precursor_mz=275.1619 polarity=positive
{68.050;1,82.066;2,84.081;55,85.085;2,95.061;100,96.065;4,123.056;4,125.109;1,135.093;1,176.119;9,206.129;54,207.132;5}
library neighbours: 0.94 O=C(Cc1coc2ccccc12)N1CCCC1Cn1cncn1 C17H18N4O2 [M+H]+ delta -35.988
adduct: [M+H]+
formula: C13H18N6O
fragments: 206.129 C11H16N3O+; 176.119 C10H14N3+; 123.056 C6H7N2O+; 95.061 C5H7N2+; 84.081 C5H10N+
groups: amide; pyrrolidine; pyrazole
smiles: Cn1cc(CC(=O)N2CCCC2Cn2ccnn2)cn1
instrument: Bruker timsTOF Pro 2
collision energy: 40 eV
ccs: 229.7
